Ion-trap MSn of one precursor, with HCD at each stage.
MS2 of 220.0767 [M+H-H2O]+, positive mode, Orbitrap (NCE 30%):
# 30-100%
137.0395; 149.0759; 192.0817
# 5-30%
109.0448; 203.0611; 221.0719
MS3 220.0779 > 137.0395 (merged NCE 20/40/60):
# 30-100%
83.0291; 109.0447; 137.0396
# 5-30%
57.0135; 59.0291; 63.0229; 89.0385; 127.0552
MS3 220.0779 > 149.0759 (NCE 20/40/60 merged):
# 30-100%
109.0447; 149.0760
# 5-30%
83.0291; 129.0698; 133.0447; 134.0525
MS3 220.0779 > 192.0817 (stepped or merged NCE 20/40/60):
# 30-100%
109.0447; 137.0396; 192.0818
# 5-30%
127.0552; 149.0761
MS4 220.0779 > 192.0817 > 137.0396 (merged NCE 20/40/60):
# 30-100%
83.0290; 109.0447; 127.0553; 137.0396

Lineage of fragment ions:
C12H11FNO2+ -(C4H5NO)-> C8H6FO+
C12H11FNO2+ -(CO)-> C11H11FNO+ -(C3H5N)-> C8H6FO+
Proposed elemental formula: C12H12FNO3. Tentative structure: c1c(F)cc(C)cc1C(=O)NC1(C(=O)O)CC1.
